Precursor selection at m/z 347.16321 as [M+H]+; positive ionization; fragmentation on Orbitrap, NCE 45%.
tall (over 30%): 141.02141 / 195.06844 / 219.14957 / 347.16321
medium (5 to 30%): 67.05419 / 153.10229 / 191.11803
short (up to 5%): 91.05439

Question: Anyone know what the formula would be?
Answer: C18H23ClN4O
Question: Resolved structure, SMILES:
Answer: n1ccc(N2CCC(n3nc(C(C)(C)C)ccc3=O)CC2)c(Cl)c1
